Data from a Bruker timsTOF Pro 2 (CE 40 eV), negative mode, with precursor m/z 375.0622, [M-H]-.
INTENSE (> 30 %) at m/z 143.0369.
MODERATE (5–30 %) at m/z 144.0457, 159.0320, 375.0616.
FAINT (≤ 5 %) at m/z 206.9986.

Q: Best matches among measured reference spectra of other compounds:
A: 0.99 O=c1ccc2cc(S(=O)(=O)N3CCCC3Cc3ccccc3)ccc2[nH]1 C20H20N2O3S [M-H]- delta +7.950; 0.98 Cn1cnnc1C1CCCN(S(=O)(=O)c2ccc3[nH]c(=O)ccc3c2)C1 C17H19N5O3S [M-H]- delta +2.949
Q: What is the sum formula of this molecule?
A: C18H14F2N2O3S
Q: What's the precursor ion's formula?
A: C18H13F2N2O3S-
Q: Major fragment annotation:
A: 144.0457 C9H6NO-
Q: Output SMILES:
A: O=c1ccc2cc(S(=O)(=O)N3CCc4c(F)cc(F)cc4C3)ccc2[nH]1
